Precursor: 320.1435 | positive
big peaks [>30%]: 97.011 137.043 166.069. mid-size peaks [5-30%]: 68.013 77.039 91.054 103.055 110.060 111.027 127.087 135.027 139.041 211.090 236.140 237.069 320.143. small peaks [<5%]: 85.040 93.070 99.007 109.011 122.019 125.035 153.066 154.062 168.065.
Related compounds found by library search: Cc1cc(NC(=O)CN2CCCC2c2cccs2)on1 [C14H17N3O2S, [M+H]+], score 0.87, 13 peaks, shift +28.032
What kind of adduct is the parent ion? [M+H]+
Theoretical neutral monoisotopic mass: 319.1354
Which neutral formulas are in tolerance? C16H21N3O2S (+2.4 ppm), C10H23F2N3O4S (-4.7 ppm), C9H22FN3O8 (-9.0 ppm); 43 CHNOPSFCl formulas within 10 ppm
Molecular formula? C16H21N3O2S
Which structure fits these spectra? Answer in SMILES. CC(C)c1cc(NC(=O)CN2CCCC2c2cccs2)on1
Instrument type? Bruker timsTOF Pro 2
CE: 20/40/60 eV combined
Collision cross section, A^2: 179.7
